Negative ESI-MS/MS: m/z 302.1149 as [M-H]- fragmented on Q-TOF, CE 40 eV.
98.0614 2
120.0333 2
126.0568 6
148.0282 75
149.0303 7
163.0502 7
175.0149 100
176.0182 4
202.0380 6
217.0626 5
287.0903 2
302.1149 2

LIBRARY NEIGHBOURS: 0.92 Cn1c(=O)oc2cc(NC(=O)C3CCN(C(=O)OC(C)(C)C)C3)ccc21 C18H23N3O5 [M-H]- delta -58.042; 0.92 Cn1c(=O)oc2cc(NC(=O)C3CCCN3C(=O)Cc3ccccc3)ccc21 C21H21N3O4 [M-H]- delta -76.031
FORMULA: C15H17N3O4
RDBE: 9
SMILES: CCN1CC(C(=O)Nc2ccc3c(c2)oc(=O)n3C)CC1=O
